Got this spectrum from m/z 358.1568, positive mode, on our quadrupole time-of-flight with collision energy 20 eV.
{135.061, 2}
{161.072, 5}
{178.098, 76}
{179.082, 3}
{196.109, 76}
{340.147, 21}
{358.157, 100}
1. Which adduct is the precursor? [M+H]+
2. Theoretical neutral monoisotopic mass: 357.1489
3. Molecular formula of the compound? C19H20FN3O3
4. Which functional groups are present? carboxylic acid; amide; benzene ring; piperidine; pyrazole; aryl fluoride
5. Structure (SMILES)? O=C(O)c1cn[nH]c1C1CCCCN1C(=O)CC=Cc1cccc(F)c1
